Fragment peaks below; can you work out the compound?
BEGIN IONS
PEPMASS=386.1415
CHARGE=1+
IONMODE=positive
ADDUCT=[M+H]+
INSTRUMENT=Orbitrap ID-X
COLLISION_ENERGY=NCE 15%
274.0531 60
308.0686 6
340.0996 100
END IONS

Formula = C21H23NO4S
Smiles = CCOC(=O)c1c(N2C(=O)C3C4C=CC(C4)C3C2=O)sc2c1CCC(C)C2
